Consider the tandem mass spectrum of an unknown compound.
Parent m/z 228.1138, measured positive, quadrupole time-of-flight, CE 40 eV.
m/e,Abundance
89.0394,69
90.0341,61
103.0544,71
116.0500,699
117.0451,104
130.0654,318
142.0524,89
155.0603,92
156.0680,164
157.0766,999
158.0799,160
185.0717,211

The [M+H-NH3]+ assignment implies a neutral mass of 228.1138 + 16.0193 = 244.1331 Da.
Candidate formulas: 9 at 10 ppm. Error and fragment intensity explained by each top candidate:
C5H18ClFN8 +1.5 ppm, 14%
C10H17FN4O2 -2.0 ppm, 14%
C13H16N4O +2.7 ppm, 95%
C11H21N2O2P -4.1 ppm, 46%
The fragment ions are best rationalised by C13H16N4O (delta +2.7 ppm, RDBE 8).
Identify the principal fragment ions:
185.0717 C11H9N2O+, loss of C2H5N
157.0766 C10H9N2+, loss of C3H5NO
156.0680 C10H8N2+, loss of C3H6NO
155.0603 C10H7N2+, loss of C3H7NO
142.0524 C9H6N2+, loss of C4H8NO
130.0654 C9H8N+, loss of C4H6N2O
116.0500 C8H6N+, loss of C5H8N2O
90.0341 C6H4N+, loss of C7H10N2O
89.0394 C7H5+, loss of C6H9N3O
Bond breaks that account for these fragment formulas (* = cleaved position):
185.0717 *C(=O)c1cccc(-n2ccc(C)n2)c1
157.0766 *c1cccc(-n2ccc(C)n2)c1
156.0680 *c1cccc(-n2ccc(C)n2)c1
155.0603 *c1cccc(-n2ccc(C)n2)c1
Confirmed: Cc1ccn(-c2cccc(C(=O)NCCN)c2)n1 (C13H16N4O).
